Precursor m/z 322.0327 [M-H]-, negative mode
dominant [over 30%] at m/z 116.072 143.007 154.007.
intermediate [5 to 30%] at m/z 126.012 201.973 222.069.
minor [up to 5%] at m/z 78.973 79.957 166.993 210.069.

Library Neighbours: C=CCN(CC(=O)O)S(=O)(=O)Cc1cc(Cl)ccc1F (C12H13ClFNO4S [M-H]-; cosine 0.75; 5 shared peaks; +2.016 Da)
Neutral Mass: 323.0394
Formula: C12H15ClFNO4S
Precursor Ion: C12H14ClFNO4S-
Fragments: 201.973 C7H5ClNO2S-, 143.007 C7H5ClF-, 116.072 C5H10NO2-
Groups: carboxylic acid, sulfonamide, benzene ring, aryl fluoride, aryl chloride
Smiles: CC(C)C(NS(=O)(=O)Cc1cc(Cl)ccc1F)C(=O)O
Instrument: Bruker timsTOF Pro 2
Collision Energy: 40 eV
Ccs: 166.4
